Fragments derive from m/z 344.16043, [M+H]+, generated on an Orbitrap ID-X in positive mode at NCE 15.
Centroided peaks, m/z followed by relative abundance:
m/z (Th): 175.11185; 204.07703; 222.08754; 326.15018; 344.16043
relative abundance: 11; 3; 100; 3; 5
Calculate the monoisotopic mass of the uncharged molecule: 343.1532. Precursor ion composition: C18H22N3O4+. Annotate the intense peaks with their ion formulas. 326.15018 C18H20N3O3+; 222.08754 C10H12N3O3+; 175.11185 C12H15O+. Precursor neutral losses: H2O (water) to 326.15018. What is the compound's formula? C18H21N3O4. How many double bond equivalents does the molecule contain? 10. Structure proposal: CCOc1ccc(C2CCCN2C(=O)Cn2ccc(C(=O)O)n2)cc1.
